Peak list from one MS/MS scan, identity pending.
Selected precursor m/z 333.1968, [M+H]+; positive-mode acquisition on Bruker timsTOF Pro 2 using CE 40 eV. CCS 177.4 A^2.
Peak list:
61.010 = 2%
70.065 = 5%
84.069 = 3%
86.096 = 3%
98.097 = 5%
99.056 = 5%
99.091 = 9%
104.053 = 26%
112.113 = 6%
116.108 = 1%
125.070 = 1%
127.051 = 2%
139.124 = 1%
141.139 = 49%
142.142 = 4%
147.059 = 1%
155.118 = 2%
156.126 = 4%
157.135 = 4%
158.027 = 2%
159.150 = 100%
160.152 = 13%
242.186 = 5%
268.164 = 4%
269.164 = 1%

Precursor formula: C14H29N4O3S+. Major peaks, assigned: 242.186 C12H24N3O2+, 159.150 C8H19N2O+, 141.139 C8H17N2+, 112.113 C7H14N+, 104.053 C4H10NS+, 99.091 C5H11N2+, 99.056 C4H7N2O+, 98.097 C6H12N+. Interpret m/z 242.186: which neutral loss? C2H5NOS. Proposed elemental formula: C14H28N4O3S. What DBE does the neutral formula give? 3. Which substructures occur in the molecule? amide, alcohol, tertiary amine, urea, thioether, piperazine. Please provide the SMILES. CCC(O)CN1CCN(C(=O)C(CCSC)NC(N)=O)CC1.
